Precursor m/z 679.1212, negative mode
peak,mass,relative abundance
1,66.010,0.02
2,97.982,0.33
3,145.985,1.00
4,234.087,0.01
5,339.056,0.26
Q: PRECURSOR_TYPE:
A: [2M-H]-
Q: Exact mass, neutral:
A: 340.0639
Q: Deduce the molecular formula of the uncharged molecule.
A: C11H15F3N4OS2
Q: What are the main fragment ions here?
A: 145.985 C3H4N3S2-; 97.982 C2N3S-
Q: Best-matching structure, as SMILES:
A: CSc1nsc(NC(=O)NC2CCCC(C(F)(F)F)C2)n1
Q: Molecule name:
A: 3-[3-(methylsulfanyl)-1,2,4-thiadiazol-5-yl]-1-[3-(trifluoromethyl)cyclohexyl]urea
Q: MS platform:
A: Bruker timsTOF Pro 2
Q: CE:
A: 60 eV
Q: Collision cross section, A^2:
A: 250.0
